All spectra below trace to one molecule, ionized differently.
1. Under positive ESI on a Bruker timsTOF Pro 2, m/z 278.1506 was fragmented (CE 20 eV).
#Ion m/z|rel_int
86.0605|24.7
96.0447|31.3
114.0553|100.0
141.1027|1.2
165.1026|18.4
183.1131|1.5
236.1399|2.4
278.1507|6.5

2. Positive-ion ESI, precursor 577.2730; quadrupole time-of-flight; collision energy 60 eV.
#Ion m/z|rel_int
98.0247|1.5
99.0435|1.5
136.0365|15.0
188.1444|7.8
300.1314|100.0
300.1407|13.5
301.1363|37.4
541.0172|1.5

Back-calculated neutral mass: 277.1433 from 278.1506 as [M+H]+, 277.1419 from 577.2730 as [2M+Na]+.
Question: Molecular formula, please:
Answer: C14H19N3O3
Question: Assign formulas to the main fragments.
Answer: from the [2M+Na]+ precursor, 300.1314 C14H19N3NaO3+, 136.0365 C5H7NNaO2+
Question: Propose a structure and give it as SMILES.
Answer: CC(=O)N(C)CC(=O)N1CCC(Oc2ccncc2)C1
